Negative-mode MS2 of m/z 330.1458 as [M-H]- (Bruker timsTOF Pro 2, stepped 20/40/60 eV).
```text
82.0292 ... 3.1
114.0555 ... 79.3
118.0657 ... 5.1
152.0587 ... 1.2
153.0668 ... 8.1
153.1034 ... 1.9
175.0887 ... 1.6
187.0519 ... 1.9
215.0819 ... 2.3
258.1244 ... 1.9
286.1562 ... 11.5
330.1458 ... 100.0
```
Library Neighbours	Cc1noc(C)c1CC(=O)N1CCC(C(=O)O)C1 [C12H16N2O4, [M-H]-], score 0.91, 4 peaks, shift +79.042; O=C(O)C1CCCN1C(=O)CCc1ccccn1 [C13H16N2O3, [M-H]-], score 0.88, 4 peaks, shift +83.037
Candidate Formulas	C17H21N3O4 (-0.4 ppm), C13H25F3NO3P (+2.0 ppm), C10H18FN9O3 (+4.3 ppm); 45 CHNOPSFCl formulas within 10 ppm
Formula	C17H21N3O4
Groups	carboxylic acid; amide; urea; benzene ring; pyrrolidine
Name	1-[2-(2-oxo-4-phenyl-1,3-diazinan-1-yl)acetyl]pyrrolidine-2-carboxylic acid
Smiles	O=C(O)C1CCCN1C(=O)CN1CCC(c2ccccc2)NC1=O
